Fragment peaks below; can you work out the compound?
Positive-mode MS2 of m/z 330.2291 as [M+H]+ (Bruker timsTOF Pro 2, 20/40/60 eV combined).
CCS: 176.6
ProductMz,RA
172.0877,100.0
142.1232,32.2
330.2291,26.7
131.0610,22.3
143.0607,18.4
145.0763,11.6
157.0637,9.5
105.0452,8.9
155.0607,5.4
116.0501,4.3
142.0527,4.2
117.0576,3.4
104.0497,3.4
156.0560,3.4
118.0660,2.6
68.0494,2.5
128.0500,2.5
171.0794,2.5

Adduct [M+H]+ -> M = 330.2291 - 1.0073 = 329.2218 Da
Of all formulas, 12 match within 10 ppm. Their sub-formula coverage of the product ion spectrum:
C18H27N5O +0.8 ppm, 100%
C15H28FN5O2 -2.7 ppm, 19%
C16H32N3O2P -4.2 ppm, 18%
C18H32FNOS +9.0 ppm, 16%
C18H27N5O is favoured by the fragmentation data (+0.8 ppm; RDBE 8).
Interpretation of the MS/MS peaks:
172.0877 C10H10N3+, loss of C8H18N2O
145.0763 C9H9N2+, loss of C9H19N3O
143.0607 C9H7N2+, loss of C9H21N3O
142.1232 C8H16NO+, loss of C10H12N4
131.0610 C8H7N2+, loss of C10H21N3O
Parts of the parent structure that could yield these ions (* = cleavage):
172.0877 *Cc1cn(C)nc1-c1cccnc1
142.1232 *CC1CCN(CCO)CC1
The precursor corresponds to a C18H27N5O species with structure Cn1cc(CNCC2CCN(CCO)CC2)c(-c2cccnc2)n1.
